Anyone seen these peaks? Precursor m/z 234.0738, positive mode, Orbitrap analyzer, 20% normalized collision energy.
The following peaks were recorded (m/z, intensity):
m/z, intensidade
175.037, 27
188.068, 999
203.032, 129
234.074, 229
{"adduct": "[M+H]+", "formula": "C10H10F3NO2", "smiles": "CNC(C(=O)O)c1ccc(C(F)(F)F)cc1"}
